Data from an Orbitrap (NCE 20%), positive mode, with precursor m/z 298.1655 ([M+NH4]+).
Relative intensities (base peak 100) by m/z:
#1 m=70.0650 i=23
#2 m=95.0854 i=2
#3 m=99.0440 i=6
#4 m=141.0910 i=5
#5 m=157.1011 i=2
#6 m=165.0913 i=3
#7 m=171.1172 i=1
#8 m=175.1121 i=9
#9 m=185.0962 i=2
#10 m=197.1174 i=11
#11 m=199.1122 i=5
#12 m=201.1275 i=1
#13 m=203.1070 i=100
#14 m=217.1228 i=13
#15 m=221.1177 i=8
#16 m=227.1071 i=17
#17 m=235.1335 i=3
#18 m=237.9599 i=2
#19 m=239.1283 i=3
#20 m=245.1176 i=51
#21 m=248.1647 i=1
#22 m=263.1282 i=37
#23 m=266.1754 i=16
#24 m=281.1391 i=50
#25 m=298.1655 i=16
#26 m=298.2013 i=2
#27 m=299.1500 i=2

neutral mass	280.1311
precursor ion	C15H24NO5+
fragments	281.1391 C15H21O5+, 263.1282 C15H19O4+, 245.1176 C15H17O3+, 227.1071 C15H15O2+, 203.1070 C13H15O2+
neutral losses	H3N (ammonia from the adduct) to 281.1391
formula	C15H20O5
rdbe	6
class	Lipids and lipid-like molecules > Prenol lipids > Terpene lactones
np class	Terpenoids / Sesquiterpenoids / Guaiane sesquiterpenoids
groups	lactone, alcohol
smiles	C=C1C(=O)OC2C1CCC(C)C1(CCC(=O)O1)C2(C)O
main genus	Ambrosia
